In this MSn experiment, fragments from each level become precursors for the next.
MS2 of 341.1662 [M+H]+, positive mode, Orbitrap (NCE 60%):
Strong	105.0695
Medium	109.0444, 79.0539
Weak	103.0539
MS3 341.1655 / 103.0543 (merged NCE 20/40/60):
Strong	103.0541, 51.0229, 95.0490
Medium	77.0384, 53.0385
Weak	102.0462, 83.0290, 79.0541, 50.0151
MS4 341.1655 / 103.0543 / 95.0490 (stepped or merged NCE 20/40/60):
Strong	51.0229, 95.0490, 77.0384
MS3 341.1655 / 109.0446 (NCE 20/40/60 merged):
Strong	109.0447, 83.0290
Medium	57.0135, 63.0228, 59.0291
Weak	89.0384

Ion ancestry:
C20H22FN2O2+, minus C12H15FN2O2 gives C8H7+
C20H22FN2O2+, minus C13H16N2O2 gives C7H6F+
Q: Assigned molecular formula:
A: C20H21FN2O2
Q: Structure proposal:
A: Cc1ccc(CN2CC(C(=O)CNc3ccc(F)cc3)CC2=O)cc1
